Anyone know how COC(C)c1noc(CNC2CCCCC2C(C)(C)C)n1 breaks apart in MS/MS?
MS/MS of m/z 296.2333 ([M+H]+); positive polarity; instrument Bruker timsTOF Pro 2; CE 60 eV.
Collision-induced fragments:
    69.0441: 22 "C3H5N2+"
    69.0709: 94 "C5H9+"
    71.0859: 28 "C5H11+"
    79.0564: 54
    81.0686: 81 "C6H9+"
    83.0854: 1000 "C6H11+"
    95.0872: 28 "C7H11+"
    98.0941: 22
    117.0586: 22
